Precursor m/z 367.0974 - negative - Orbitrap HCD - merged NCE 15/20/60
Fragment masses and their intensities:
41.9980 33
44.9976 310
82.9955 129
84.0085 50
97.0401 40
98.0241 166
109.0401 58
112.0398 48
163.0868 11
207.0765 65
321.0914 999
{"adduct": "[M+HCOO]-", "formula": "C15H18N2O4S", "smiles": "O=C(CN1C(=O)CCC1=O)NC1(c2cccs2)CCOCC1"}
